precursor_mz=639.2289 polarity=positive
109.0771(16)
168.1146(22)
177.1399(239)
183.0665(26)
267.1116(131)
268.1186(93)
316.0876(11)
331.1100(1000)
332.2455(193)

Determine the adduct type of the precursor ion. [2M+Na]+. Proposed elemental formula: C15H20N2O3S. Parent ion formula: C30H40N4NaO6S2+. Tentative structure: COc1ccc2[nH]cc(CC(=O)NC(C)CS(C)=O)c2c1. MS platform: Bruker timsTOF Pro 2. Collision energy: stepped 20/40/60 eV. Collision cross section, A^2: 246.3.
